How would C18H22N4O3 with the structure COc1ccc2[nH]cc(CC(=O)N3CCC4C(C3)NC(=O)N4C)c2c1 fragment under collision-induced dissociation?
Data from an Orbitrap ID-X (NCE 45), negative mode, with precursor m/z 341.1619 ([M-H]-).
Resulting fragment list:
big peaks: 144.0448 [C9H6NO-] / 154.0979 [C7H12N3O-] / 326.1377 [C17H18N4O3-]
mid-size peaks: 41.9980 [CNO-] / 152.0822 [C7H10N3O-] / 176.0709 [C10H10NO2-] / 283.1200 [C15H15N4O2-] / 325.1300 [C17H17N4O3-]
